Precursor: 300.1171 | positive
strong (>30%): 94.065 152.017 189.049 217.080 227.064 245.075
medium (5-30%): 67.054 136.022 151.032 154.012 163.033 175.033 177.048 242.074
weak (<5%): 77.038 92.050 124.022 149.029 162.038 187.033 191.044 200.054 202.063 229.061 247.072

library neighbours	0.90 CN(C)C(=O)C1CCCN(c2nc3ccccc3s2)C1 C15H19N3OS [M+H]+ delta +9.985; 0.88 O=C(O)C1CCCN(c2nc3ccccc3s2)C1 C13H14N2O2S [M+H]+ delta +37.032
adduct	[M+H]+
candidate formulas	C16H17N3OS (+2.0 ppm), C13H15F2N3O3 (+5.6 ppm), C10H17ClF3N5 (-8.8 ppm); 33 CHNOPSFCl formulas within 10 ppm
formula	C16H17N3OS
precursor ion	C16H18N3OS+
smiles	C#CCNC(=O)C1CCCN(c2nc3ccccc3s2)C1
name	1-(1,3-benzothiazol-2-yl)-N-(prop-2-yn-1-yl)piperidine-3-carboxamide
instrument	Bruker timsTOF Pro 2
collision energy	40 eV
ccs	167.1
